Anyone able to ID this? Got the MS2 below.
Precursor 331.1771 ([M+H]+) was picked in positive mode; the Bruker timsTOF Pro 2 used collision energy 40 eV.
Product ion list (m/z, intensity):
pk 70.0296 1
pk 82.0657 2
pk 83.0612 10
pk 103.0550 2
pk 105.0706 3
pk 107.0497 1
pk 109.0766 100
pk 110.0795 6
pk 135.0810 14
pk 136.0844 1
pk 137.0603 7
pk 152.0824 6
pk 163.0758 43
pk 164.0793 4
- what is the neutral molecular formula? C17H22N4O3
- Does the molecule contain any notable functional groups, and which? methoxy; urea; benzene ring; pyrazole
- Translate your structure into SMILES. COc1ccc2c(c1)OCC(NC(=O)NC(C)c1cnn(C)c1)C2
